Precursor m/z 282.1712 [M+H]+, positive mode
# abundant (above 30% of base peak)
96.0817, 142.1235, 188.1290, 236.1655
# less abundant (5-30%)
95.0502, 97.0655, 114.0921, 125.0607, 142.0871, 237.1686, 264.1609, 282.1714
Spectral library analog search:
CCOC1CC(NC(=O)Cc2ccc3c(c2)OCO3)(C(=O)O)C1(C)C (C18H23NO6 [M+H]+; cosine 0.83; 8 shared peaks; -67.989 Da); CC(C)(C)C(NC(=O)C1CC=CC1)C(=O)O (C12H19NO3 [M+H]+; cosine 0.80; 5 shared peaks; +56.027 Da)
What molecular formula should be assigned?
C15H23NO4
Major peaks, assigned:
264.1609 C15H22NO3+, 236.1655 C14H22NO2+, 188.1290 C9H18NO3+, 142.1235 C8H16NO+, 142.0871 C7H12NO2+, 114.0921 C6H12NO+, 97.0655 C6H9O+, 96.0817 C6H10N+
Structure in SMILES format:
CCOC1CC(NC(=O)C2CC=CC2)(C(=O)O)C1(C)C
Instrument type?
Bruker timsTOF Pro 2
Collision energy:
20/40/60 eV combined
